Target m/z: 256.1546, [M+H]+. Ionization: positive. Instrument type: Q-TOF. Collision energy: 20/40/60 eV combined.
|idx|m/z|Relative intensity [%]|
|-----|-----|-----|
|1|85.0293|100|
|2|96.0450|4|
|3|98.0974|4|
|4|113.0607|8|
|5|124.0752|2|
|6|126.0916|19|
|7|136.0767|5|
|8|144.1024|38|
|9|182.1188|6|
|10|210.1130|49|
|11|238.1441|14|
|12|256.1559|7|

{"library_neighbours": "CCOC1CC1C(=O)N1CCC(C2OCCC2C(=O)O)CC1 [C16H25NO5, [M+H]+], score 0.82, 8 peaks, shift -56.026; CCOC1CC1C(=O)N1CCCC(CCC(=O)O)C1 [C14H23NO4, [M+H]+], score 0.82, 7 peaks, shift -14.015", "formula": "C13H21NO4", "fragments": "210.1130 C11H16NO3+; 144.1024 C7H14NO2+; 85.0293 C4H5O2+", "neutral_losses": "C2H6O (ethanol) to 210.1130", "groups": "carboxylic acid, amide", "smiles": "CCOC1CC1C(=O)N(CC(C)C(=O)O)C1CC1"}
